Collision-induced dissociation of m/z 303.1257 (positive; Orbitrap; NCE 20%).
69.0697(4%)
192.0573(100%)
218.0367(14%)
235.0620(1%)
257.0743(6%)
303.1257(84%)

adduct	[M+H]+
neutral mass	302.1186
formula	C17H19ClN2O
groups	amide; benzene ring; aryl chloride
smiles	Cc1[nH]c(-c2ccc(Cl)cc2)cc1C(=O)NC1CCCC1
